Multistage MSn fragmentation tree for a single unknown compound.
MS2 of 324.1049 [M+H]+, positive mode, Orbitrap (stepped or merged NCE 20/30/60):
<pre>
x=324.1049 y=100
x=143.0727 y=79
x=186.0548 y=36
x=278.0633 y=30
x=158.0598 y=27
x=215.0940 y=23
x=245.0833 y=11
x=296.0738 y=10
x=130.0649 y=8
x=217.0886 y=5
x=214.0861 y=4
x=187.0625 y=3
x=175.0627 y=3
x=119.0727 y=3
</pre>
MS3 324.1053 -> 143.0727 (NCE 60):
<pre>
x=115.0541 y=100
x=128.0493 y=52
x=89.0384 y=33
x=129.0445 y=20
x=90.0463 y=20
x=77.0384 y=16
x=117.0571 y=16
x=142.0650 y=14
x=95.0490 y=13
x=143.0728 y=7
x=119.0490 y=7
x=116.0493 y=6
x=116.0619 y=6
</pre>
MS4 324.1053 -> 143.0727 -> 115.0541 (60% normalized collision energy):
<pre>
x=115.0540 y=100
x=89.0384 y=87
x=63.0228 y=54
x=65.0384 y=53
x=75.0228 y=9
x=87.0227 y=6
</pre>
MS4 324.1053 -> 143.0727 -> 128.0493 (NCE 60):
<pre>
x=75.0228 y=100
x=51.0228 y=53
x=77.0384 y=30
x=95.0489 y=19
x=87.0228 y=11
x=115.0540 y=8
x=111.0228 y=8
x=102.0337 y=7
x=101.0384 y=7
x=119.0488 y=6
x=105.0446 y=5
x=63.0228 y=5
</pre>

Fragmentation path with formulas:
C19H18NO2S+ -(C9H9O2S)-> C10H9N+ -(CH2N)-> C9H7+
C19H18NO2S+ -(C9H9O2S)-> C10H9N+ -(CH3)-> C9H6N+
Question: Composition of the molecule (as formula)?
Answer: C19H17NO2S
Question: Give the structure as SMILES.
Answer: c1ccccc1SCc1nc2ccccc2cc1C(=O)OCC
